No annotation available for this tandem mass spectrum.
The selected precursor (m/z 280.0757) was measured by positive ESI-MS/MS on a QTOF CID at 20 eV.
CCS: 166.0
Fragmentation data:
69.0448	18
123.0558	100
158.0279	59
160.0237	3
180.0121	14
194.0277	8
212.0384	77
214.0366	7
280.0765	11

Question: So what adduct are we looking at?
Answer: [M+H]+
Question: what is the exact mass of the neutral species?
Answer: 279.0678
Question: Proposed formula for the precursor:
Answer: C12H14N3O3S+
Question: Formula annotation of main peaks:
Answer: 212.0384 C9H10NO3S+; 180.0121 C8H6NO2S+; 158.0279 C6H8NO2S+; 123.0558 C6H7N2O+; 69.0448 C3H5N2+
Question: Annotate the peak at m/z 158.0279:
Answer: C6H8NO2S+
Question: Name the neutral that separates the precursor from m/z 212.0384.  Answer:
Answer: C3H4N2
Question: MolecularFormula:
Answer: C12H13N3O3S
Question: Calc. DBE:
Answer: 8
Question: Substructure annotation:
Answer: ester, amide, methoxy, thiophene, pyrazole
Question: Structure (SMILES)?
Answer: COC(=O)c1csc(NC(=O)CCn2cccn2)c1
